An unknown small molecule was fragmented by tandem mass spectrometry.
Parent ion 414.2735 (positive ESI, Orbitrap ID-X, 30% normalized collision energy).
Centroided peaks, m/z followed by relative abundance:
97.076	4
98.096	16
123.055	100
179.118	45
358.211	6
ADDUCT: [M+H]+
NEUTRAL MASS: 413.2678
PRECURSOR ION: C24H36N3O3+
FRAGMENTS: 358.211 C20H28N3O3+, 179.118 C10H15N2O+, 123.055 C6H7N2O+, 98.096 C6H12N+, 97.076 C5H9N2+
NEUTRAL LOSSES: C4H8 (butene) to 358.211
FORMULA: C24H35N3O3
RDBE: 9
GROUPS: amide, benzene ring, pyrazole
SMILES: CCOc1ccc(C2(CNC(=O)c3c(C)nn(C(C)(C)C)c3C)CCOCC2)cc1
